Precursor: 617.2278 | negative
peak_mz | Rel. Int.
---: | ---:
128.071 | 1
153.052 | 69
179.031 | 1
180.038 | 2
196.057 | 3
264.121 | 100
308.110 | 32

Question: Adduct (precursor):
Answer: [2M-H]-
Question: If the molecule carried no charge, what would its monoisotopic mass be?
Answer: 309.1176
Question: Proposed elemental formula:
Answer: C16H17F2NO3
Question: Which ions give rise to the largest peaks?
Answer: 308.110 C16H16F2NO3-, 196.057 C10H8F2NO-
Question: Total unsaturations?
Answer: 8
Question: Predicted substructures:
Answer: carboxylic acid; amide; benzene ring; piperidine; aryl fluoride
Question: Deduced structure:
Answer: O=C(O)C1CCCN(C(=O)C2CC2c2ccc(F)c(F)c2)C1
Question: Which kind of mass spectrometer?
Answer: Bruker timsTOF Pro 2
Question: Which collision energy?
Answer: 60 eV
Question: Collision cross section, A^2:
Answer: 236.6
